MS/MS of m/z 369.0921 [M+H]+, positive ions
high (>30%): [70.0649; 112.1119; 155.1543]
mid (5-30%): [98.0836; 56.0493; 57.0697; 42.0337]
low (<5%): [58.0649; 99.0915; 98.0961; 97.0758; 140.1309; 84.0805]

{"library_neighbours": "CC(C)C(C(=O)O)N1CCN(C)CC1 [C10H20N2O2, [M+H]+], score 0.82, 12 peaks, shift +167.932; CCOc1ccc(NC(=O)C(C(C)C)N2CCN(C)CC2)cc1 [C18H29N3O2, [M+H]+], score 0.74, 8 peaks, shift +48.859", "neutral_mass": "368.0848", "formula": "C15H21BrN4O2", "fragments": "155.1543 C9H19N2+; 112.1119 C7H14N+; 98.0836 C5H10N2+; 70.0649 C4H8N+; 56.0493 C3H6N+", "smiles": "CC(C)CN1CCN(Cc2nnc(-c3ccc(Br)o3)o2)CC1", "instrument": "Orbitrap ID-X", "collision_energy": "NCE 60"}
